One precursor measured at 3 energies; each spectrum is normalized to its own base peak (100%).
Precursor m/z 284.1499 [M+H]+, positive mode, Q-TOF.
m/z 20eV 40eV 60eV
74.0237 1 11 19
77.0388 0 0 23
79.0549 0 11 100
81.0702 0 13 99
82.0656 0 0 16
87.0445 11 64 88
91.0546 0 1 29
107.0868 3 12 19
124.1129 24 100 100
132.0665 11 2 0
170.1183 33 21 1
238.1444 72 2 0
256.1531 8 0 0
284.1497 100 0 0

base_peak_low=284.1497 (C14H22NO5+); base_peak_high=124.1129 (C8H14N+)
What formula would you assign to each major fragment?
238.1444 C13H20NO3+; 170.1183 C9H16NO2+; 132.0665 C5H10NO3+; 124.1129 C8H14N+; 107.0868 C8H11+; 91.0546 C7H7+; 87.0445 C4H7O2+; 82.0656 C5H8N+
What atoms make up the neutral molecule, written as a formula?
C14H21NO5
Give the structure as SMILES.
O=C(O)C1CC2CCCCC2N1C(=O)C1COCCO1
